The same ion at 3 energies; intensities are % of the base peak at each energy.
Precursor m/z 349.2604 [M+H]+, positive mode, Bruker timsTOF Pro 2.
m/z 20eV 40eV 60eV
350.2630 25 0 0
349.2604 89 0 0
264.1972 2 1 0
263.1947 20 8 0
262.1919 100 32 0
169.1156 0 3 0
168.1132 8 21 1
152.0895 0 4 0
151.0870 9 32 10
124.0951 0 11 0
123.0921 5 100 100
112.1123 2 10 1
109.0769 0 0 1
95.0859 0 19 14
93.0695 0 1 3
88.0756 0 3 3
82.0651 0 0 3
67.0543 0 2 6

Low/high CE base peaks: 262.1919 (C15H24N3O+) / 123.0921 (C7H11N2+).
formula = C19H32N4O2
smiles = Cc1nn(C)c(C)c1CC(=O)NCC1(N2CCOCC2)CCCCC1
name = N-{[1-(morpholin-4-yl)cyclohexyl]methyl}-2-(1,3,5-trimethyl-1H-pyrazol-4-yl)acetamide
